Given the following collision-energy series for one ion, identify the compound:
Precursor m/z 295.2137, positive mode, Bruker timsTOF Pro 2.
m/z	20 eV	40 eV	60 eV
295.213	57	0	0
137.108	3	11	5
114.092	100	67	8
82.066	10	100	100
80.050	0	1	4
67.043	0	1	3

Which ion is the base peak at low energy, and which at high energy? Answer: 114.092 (C6H12NO+) and 82.066 (C5H8N+), respectively.
ADDUCT: [M+H]+
FRAGMENTS: 137.108 C8H13N2+; 114.092 C6H12NO+; 82.066 C5H8N+
FORMULA: C15H26N4O2
SMILES: COC1CC(C(=O)NCCc2c(C)nn(C)c2C)N(C)C1
